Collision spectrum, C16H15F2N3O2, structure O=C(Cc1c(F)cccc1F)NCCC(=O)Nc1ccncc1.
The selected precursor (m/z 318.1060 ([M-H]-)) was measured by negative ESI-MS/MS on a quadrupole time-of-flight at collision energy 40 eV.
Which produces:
* 164.0832 -> 29
* 150.0359 -> 100
* 149.0273 -> 2
* 147.0557 -> 8
* 127.0364 -> 32
* 93.0463 -> 78
CCS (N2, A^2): 168.2
